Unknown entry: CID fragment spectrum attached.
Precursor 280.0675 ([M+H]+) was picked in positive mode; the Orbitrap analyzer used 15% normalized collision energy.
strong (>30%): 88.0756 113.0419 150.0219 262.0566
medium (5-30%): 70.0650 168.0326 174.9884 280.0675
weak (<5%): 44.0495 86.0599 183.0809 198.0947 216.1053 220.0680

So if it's [M+H]+, the molecule itself is 280.0675 - 1.0073 = 279.0602 Da.
5 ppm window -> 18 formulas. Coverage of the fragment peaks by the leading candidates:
C8H11F2N5O2S +0.3 ppm, 98%
C10H17NO4S2 +1.2 ppm, 99%
C9H15FN3O2PS -1.6 ppm, 78%
C10H15ClFN3OS -2.2 ppm, 68%
Rather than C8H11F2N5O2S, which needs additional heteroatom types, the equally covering C10H17NO4S2 is selected (+1.2 ppm, RDBE 3).
Assigned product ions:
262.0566 C10H16NO3S2+, loss of water (H2O)
174.9884 C6H7O2S2+, loss of C4H11NO2
168.0326 C4H10NO4S+, loss of C6H8S
150.0219 C4H8NO3S+, loss of C6H10OS
113.0419 C6H9S+, loss of C4H9NO4S
88.0756 C4H10NO+, loss of C6H8O3S2
70.0650 C4H8N+, loss of C6H10O4S2
Confirmed: Cc1cc(S(=O)(=O)N(CCO)CCO)sc1C (C10H17NO4S2).
